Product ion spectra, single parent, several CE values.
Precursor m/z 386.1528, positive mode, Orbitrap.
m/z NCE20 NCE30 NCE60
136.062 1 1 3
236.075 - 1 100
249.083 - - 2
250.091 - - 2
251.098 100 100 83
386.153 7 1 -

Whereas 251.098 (C16H12FN2+) is the most intense fragment under gentle conditions, 236.075 (C15H9FN2+) prevails under harsh ones.
{"adduct": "[M+H]+", "fragments": "251.098 C16H12FN2+, 236.075 C15H9FN2+", "formula": "C21H16FN7", "smiles": "c12cc(F)ccc1cc(C(C)Nc1ncnc3nc[nH]c13)c(-c1ccccn1)n2"}
